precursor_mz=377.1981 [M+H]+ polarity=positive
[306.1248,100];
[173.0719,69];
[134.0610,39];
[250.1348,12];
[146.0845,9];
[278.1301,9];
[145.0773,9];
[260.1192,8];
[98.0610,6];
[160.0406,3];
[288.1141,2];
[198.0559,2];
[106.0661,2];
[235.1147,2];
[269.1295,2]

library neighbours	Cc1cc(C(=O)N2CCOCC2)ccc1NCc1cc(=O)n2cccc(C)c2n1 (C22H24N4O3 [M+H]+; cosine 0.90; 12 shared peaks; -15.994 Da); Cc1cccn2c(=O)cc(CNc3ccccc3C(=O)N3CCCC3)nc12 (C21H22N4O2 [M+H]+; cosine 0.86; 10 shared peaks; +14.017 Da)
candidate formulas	C15H30F2O8 (-0.1 ppm), C22H24N4O2 (+2.4 ppm), C15H29FN6S2 (+7.7 ppm), C19H25F5N2 (-7.9 ppm); 69 CHNOPSFCl formulas within 10 ppm
formula	C22H24N4O2
fragments	306.1248 C18H16N3O2+; 173.0719 C10H9N2O+; 134.0610 C8H8NO+
smiles	Cc1cc(C(=O)N2CCCC2)ccc1NCc1cc(=O)n2cccc(C)c2n1
instrument	Bruker timsTOF Pro 2
collision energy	40 eV
ccs	197.6
